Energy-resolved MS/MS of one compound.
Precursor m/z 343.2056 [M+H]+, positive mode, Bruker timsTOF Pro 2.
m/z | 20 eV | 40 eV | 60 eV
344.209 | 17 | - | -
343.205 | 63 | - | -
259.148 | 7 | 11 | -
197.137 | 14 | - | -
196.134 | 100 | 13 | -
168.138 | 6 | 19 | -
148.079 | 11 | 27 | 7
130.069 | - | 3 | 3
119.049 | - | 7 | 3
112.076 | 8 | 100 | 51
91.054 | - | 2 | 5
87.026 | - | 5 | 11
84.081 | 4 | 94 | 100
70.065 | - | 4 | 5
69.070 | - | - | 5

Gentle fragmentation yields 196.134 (C11H18NO2+) as the main ion, while stronger fragmentation makes 84.081 (C5H10N+) the main ion.
Peak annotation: 259.148 C12H23N2O2S+; 196.134 C11H18NO2+; 168.138 C10H18NO+; 148.079 C6H14NOS+; 112.076 C6H10NO+; 87.026 C4H7S+; 84.081 C5H10N+
State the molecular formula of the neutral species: C17H30N2O3S
Best-matching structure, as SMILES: C1CC(C(=O)N2CCS(=O)C(C)C2C)CN(C(=O)C(C)CC)C1
